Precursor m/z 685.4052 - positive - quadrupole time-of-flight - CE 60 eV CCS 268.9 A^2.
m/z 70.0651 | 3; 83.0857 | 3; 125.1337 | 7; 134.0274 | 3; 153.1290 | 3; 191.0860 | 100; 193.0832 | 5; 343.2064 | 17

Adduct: [2M+H]+
Formula: C17H30N2O3S
Diagnostic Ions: 70.0651 = pyrrolinium (proline/pyrrolidine immonium)
Smiles: CC1(C)CCCC(CC(=O)N2CCC(S(=O)(=O)NC3CC3)C2)C1
